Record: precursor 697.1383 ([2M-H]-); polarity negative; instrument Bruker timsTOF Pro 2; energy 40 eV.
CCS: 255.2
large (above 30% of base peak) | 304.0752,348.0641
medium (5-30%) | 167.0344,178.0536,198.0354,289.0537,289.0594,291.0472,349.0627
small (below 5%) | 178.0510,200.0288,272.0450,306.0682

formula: C17H16ClNO5
smiles: COc1ccc(O)c(C(=O)N(CC(=O)O)Cc2ccc(Cl)cc2)c1
